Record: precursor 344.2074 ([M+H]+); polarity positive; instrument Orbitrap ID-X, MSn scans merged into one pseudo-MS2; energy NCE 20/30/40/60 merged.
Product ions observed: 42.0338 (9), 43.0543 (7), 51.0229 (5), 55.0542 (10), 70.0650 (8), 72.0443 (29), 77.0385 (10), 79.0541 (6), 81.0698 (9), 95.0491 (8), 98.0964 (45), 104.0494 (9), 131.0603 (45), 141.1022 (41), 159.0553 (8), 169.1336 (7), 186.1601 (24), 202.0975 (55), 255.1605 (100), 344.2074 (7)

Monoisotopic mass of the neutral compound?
343.2008
Write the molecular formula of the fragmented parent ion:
C18H26N5O2+
Peak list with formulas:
255.1605 C15H19N4+, 202.0975 C11H12N3O+, 141.1022 C7H13N2O+, 131.0603 C8H7N2+, 98.0964 C6H12N+
Fragment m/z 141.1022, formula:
C7H13N2O+
From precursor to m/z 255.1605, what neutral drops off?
C3H7NO2
What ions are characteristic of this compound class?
77.0385 = phenyl
Elemental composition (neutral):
C18H25N5O2
What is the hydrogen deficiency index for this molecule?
9
Anyone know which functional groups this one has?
amide, urea, benzene ring, piperazine, pyrazole
In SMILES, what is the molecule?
CN(C)C(=O)N1CCN(C(=O)Cc2[nH]nc3ccccc23)C(C)(C)C1
